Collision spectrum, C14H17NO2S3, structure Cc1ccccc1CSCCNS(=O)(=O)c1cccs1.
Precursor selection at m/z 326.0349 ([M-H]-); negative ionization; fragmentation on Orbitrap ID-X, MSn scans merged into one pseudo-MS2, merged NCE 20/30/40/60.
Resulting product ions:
m/e, norm. int., Ion
77.9655, 0.232, NO2S-
82.9961, 0.031, C4H3S-
137.0425, 1.000, C8H9S-
161.9687, 0.279, C4H4NO2S2-
221.9719, 0.030, C6H8NO2S3-
326.0348, 0.639, C14H16NO2S3-
